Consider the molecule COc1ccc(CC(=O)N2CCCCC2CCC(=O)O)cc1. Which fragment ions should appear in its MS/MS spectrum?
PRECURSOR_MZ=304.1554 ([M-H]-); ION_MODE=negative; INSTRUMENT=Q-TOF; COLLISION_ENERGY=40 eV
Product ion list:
110.097 16 [C7H12N-]
138.092 15 [C8H12NO-]
156.103 100 [C8H14NO2-]
Collision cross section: 183.6
